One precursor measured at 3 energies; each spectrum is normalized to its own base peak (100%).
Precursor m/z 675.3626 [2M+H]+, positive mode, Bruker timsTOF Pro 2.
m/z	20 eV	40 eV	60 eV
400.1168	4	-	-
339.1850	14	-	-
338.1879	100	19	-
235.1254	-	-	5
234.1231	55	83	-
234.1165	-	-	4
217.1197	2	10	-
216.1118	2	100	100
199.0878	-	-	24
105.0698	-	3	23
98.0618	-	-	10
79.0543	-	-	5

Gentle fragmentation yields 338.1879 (C20H24N3O2+) as the main ion, while stronger fragmentation makes 216.1118 (C12H14N3O+) the main ion.
Q: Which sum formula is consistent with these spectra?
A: C20H23N3O2
Q: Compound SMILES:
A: c1(NC(=O)C2CCCC(=O)N2)ccccc1NC(C)c1ccccc1
